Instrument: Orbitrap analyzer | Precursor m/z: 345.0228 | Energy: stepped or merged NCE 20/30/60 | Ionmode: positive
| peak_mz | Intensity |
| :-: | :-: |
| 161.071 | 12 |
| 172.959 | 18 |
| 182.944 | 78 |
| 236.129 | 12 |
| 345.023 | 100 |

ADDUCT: [M+H]+
FORMULA: C16H13BrN2O2
SMILES: c1(C(=O)Nc2ccc3c(c2)CC(=O)N3C)cccc(Br)c1
